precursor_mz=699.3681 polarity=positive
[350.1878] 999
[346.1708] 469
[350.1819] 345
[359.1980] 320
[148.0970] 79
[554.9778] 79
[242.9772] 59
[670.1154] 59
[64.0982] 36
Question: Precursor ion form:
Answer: [2M+H]+
Question: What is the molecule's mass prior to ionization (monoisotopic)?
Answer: 349.1790
Question: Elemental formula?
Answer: C21H23N3O2
Question: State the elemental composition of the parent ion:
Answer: C42H47N6O4+
Question: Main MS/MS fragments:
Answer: 350.1878 C21H24N3O2+
Question: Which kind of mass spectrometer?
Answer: Bruker timsTOF Pro 2
Question: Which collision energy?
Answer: 20 eV
Question: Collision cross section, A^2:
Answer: 244.6
